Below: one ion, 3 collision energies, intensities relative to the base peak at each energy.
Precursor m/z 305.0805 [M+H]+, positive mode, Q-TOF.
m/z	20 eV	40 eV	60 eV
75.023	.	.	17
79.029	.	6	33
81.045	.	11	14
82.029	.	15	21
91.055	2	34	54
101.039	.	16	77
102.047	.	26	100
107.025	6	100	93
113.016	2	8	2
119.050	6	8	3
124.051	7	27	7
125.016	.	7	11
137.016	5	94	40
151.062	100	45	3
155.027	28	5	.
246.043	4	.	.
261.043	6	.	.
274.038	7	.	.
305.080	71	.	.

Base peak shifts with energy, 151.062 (C6H7N4O+) first, then 102.047 (C8H6+) at the top of the ramp.
Fragment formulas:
155.027 C8H8ClO+, 151.062 C6H7N4O+, 137.016 C8H6Cl+, 125.016 C7H6Cl+, 102.047 C8H6+, 101.039 C8H5+, 91.055 C7H7+, 75.023 C6H3+
Which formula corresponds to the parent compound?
C14H13ClN4O2
Enter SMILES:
Cc1noc2ncnc(NC(CO)c3cccc(Cl)c3)c12
